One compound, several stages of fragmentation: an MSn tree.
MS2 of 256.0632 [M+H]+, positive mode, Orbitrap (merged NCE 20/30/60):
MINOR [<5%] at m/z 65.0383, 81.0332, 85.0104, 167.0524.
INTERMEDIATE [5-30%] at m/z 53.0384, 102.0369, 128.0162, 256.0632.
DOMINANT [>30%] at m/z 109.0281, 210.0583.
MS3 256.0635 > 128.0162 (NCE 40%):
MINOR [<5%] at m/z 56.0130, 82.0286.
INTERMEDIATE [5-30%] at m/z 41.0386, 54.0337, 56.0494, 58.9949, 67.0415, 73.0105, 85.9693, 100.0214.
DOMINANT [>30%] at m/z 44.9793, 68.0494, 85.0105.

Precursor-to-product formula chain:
C11H14NO4S+ -(C6H8O3)-> C5H6NOS+
{"formula": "C11H13NO4S", "smiles": "Cc1ccoc1C(=O)NC1(C(=O)O)CCSC1"}
